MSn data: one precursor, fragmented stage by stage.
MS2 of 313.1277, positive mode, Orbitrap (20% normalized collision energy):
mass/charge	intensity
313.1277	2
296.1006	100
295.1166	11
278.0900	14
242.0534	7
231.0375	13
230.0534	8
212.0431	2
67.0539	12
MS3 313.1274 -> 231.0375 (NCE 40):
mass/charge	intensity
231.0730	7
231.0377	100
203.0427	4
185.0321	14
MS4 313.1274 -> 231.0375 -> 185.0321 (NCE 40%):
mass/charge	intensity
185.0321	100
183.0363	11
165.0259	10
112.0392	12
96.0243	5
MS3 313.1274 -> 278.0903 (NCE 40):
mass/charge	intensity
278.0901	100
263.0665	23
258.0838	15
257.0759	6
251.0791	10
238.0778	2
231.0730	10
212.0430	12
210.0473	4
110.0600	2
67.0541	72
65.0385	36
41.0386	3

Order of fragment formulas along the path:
C14H16F3N4O+ -(H5NO)-> C14H11F3N3+
Adduct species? [M+H]+. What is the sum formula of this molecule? C14H15F3N4O. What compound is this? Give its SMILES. NC(CNC(=O)c1cccn2cc(C(F)(F)F)nc12)C1CC1.
